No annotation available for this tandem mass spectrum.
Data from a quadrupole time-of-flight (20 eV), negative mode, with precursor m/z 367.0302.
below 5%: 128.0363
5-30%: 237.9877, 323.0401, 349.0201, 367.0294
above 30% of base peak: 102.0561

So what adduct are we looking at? [M-H]-
Elemental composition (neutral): C15H17BrN2O4
SMILES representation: CC(C(=O)O)N(C)C(=O)C1CCN(c2cccc(Br)c2)C1=O
